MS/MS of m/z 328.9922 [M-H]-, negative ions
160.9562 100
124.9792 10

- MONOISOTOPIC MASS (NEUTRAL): 329.9997
- Which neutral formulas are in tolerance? C12H6N6O2S2 (+0.3 ppm), C13H12Cl2N2O2S (-0.5 ppm), C9H4F2N6O4S (+3.6 ppm); 56 CHNOPSFCl formulas within 5 ppm
- Based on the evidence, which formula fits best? C13H12Cl2N2O2S
- Identify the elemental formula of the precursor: C13H11Cl2N2O2S-
- Which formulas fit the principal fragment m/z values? 160.9562 C6H3Cl2O-
- Connectivity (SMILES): O=C(CCCOc1ccc(Cl)cc1Cl)Nc1nccs1
- Record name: 4-(2,4-dichlorophenoxy)-N-(1,3-thiazol-2-yl)butanamide
- MS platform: Orbitrap ID-X
- CE: NCE 15/20/60 merged
